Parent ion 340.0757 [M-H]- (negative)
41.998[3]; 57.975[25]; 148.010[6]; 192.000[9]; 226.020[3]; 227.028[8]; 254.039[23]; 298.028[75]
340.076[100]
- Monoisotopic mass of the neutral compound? 341.0834
- What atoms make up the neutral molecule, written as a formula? C17H15N3O3S
- Fragment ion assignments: 298.028 C14H8N3O3S-, 254.039 C13H8N3OS-, 192.000 C8H4N2O2S-
- Observed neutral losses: C3H6 (propene) to 298.028
- Candidate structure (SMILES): CC(C)OC(=O)c1ccc2nc(NC(=O)c3cccnc3)sc2c1
- Instrument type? Orbitrap ID-X
- Which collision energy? NCE 20/45/60 merged
